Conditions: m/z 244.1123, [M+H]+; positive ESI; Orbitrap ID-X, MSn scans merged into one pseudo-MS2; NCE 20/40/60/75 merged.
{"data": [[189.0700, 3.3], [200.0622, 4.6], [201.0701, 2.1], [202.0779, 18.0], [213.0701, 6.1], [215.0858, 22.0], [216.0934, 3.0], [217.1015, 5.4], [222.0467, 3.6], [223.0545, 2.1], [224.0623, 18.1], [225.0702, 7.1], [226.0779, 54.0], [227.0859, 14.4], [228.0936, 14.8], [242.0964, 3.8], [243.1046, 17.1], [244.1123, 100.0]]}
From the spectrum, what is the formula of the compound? C18H13N. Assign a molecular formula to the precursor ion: C18H14N+. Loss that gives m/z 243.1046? H. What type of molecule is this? Benzenoids > Phenanthrenes and derivatives > Chrysenes. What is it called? 6-Chrysenamine. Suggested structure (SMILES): Nc1cc2c3ccccc3ccc2c2ccccc12.
